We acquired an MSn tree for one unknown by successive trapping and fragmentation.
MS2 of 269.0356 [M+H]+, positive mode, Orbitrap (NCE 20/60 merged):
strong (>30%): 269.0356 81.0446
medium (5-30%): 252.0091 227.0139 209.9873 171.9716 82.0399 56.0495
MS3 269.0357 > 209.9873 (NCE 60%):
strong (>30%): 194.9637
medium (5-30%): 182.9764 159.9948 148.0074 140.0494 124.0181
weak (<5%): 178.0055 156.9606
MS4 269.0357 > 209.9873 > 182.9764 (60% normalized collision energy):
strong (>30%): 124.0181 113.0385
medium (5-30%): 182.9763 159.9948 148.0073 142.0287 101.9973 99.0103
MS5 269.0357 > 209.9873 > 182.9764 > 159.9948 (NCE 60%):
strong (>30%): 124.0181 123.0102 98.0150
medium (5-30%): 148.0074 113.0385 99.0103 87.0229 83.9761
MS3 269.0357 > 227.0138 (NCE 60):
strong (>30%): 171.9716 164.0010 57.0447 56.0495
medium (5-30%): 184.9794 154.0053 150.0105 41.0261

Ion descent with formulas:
C11H11Cl2N4+ -(CH5N3)-> C10H6Cl2N+ -(CHN)-> C9H5Cl2+
C11H11Cl2N4+ -(CH2N2)-> C10H9Cl2N2+
Elemental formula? C11H10Cl2N4
Report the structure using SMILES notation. CNc1cc(-c2cccc(Cl)c2Cl)nc(N)n1
